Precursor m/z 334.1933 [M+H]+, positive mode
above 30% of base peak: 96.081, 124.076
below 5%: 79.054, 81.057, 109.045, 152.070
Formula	C18H24FN3O2
Fragments	124.076 C7H10NO+, 96.081 C6H10N+
Name	N-[2-(dimethylamino)-2-(3-fluorophenyl)ethyl]-4-methyl-2-propyl-1,3-oxazole-5-carboxamide
Smiles	c1ccc(C(CNC(=O)c2oc(CCC)nc2C)N(C)C)cc1F
Instrument	Bruker timsTOF Pro 2
Collision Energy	60 eV
Ccs	187.2
